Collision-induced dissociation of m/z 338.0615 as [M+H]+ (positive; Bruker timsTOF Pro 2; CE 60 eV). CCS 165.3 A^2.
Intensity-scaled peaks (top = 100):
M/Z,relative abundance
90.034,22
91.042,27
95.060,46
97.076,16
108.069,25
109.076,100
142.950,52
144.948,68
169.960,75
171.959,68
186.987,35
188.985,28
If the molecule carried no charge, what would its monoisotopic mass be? 337.0538
Which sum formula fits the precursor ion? C13H17BrN5O+
Interpreted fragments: 186.987 C6H8BrN2+, 169.960 C6H5BrN+, 109.076 C6H9N2+, 108.069 C6H8N2+, 97.076 C5H9N2+, 95.060 C5H7N2+, 91.042 C6H5N+, 90.034 C6H4N+
Loss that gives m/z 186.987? C7H9N3O
Best-fit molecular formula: C13H16BrN5O
rdbe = 8
What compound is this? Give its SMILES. Cc1nc(NC(=O)NCCc2ccnn2C)ccc1Br
State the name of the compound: 1-(5-bromo-6-methylpyridin-2-yl)-3-[2-(1-methyl-1H-pyrazol-5-yl)ethyl]urea
